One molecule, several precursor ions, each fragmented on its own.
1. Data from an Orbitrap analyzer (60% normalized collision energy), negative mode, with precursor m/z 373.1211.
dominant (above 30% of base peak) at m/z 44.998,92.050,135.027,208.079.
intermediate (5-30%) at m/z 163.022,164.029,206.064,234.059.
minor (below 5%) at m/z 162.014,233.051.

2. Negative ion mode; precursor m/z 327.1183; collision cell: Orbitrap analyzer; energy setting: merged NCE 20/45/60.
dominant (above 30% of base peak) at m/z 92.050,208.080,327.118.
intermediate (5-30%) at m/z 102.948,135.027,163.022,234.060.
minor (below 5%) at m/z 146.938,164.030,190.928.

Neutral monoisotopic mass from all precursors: 328.1229 from 373.1211 as [M+HCOO]-, 328.1256 from 327.1183 as [M-H]-.
Formula	C18H20N2O2S
Fragments	from the [M-H]- precursor, 234.060 C12H12NO2S-, 208.080 C11H14NOS-, 163.022 C9H7OS-, 135.027 C8H7S-, 92.050 C6H6N-
Smiles	CN(C)C(=O)c1cc2c(s1)CCC(C(=O)Nc1ccccc1)C2
Name	N2,N2-DIMETHYL-N5-PHENYL-4,5,6,7-TETRAHYDRO-1-BENZOTHIOPHENE-2,5-DICARBOXAMIDE
